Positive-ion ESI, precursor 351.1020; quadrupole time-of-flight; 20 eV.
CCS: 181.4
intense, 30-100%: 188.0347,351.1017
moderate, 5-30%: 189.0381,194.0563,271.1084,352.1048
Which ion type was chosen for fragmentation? [M+H]+
What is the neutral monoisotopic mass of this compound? 350.0936
Formulas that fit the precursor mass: C11H21F3N2O3S2 (+0.4 ppm), C12H25F2O3PS2 (-1.0 ppm), C16H18N2O5S (+3.1 ppm), C13H22ClF3O3S (+4.8 ppm), C13H22N2O5S2 (-6.5 ppm); 113 CHNOPSFCl formulas within 10 ppm
Candidate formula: C16H18N2O5S
Major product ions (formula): 271.1084 C15H15N2O3+, 188.0347 C10H6NO3+
Notes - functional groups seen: amide, imide, sulfone, benzene ring, piperidine
Canonical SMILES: CN1C(=O)c2ccc(C(=O)N3CCCC(S(C)(=O)=O)C3)cc2C1=O
